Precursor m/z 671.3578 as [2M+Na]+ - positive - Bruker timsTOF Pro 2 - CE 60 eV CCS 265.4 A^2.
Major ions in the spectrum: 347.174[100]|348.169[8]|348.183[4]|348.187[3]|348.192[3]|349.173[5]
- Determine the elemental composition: C20H24N2O2
- Can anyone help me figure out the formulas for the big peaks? 347.174 C20H24N2NaO2+
